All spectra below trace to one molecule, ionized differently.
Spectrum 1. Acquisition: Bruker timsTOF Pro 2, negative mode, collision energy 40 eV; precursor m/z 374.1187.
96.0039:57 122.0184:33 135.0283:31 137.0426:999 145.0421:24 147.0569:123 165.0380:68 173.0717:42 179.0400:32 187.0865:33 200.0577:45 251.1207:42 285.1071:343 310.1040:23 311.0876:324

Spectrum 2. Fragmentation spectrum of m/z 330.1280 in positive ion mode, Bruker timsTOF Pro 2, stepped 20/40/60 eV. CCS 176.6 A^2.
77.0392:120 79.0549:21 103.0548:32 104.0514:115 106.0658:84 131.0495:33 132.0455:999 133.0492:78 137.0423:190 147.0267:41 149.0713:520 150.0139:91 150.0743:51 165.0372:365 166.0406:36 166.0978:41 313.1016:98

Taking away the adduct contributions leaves 329.1205 from 374.1187 as [M+HCOO]-; 329.1207 from 330.1280 as [M+H]+.
1. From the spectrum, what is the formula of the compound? C17H19N3O2S
2. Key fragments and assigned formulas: from the [M+HCOO]- precursor, 311.0876 C17H15N2O2S-; 285.1071 C16H17N2OS-; 165.0380 C9H9OS-; 147.0569 C8H7N2O-; 137.0426 C8H9S-
3. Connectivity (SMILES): C1C(C(=O)NCc2cccc(NC(N)=O)c2)C1c1ccc(C)s1
4. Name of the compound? N-{[3-(carbamoylamino)phenyl]methyl}-2-(5-methylthiophen-2-yl)cyclopropane-1-carboxamide
